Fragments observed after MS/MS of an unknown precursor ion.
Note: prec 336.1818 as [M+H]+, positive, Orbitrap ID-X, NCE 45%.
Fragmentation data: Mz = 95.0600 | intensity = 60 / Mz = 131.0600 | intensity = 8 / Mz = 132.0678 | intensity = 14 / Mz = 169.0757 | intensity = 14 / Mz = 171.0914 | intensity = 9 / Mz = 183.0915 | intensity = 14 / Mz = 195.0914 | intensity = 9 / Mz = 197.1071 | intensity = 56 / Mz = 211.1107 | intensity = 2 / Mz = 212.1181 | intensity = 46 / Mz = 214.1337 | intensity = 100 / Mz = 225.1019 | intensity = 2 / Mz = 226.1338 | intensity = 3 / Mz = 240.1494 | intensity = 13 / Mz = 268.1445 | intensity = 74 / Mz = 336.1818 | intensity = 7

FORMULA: C19H21N5O
RDBE: 12
GROUPS: amide, pyridine, piperidine, pyrazole
NAME: 1-[4-(1,8-naphthyridin-2-yl)piperidin-1-yl]-2-(1H-pyrazol-1-yl)propan-1-one
SMILES: n1c(C2CCN(C(=O)C(C)n3cccn3)CC2)ccc2cccnc12
